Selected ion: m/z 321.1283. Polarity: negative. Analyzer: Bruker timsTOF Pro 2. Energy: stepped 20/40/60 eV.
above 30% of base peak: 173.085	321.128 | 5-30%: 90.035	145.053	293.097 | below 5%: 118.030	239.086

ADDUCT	[M-H]-
CANDIDATE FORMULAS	C16H22N2O3S (+1.4 ppm), C17H15FN6 (+4.2 ppm), C14H19FN6S (-6.3 ppm); 45 CHNOPSFCl formulas within 10 ppm
FORMULA	C16H22N2O3S
FRAGMENTS	293.097 C14H17N2O3S-; 239.086 C11H15N2O2S-; 173.085 C11H11NO-; 145.053 C9H7NO-; 90.035 C6H4N-
GROUPS	amide, sulfonamide, benzene ring, piperidine
SMILES	C1CCC1C(=O)Nc1cccc(S(=O)(=O)N2CCCCC2)c1
